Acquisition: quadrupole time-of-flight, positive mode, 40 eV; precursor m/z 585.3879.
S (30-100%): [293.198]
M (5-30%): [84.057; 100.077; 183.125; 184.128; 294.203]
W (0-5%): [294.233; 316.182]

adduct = [2M+H]+
neutral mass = 292.1899
formula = C15H24N4O2
precursor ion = C30H49N8O4+
smiles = n1(C)cnnc1C1CC(OC)CN1C(=O)C1CCCCC1
